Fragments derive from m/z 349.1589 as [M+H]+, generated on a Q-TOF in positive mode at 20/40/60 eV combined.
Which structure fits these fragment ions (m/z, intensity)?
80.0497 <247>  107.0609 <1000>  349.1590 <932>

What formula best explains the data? C18H24N2O3S
Structure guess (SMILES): CCOc1cc(C)c(C(C)C)cc1S(=O)(=O)NCc1ccncc1
